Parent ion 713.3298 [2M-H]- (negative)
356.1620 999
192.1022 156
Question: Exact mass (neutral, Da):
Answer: 357.1689
Question: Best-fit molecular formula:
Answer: C19H23N3O4
Question: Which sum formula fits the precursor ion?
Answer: C38H45N6O8-
Question: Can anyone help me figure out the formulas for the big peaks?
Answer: 356.1620 C19H22N3O4-, 192.1022 C11H14NO2-
Question: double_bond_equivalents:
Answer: 10
Question: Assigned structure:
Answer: n1(C)cc(NC(=O)NC(CCC(=O)O)Cc2ccccc2)c(C)cc1=O
Question: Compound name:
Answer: 4-{[(1,4-dimethyl-6-oxo-1,6-dihydropyridin-3-yl)carbamoyl]amino}-5-phenylpentanoic acid
Question: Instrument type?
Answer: Bruker timsTOF Pro 2
Question: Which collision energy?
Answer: 20 eV
Question: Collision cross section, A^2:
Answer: 265.0
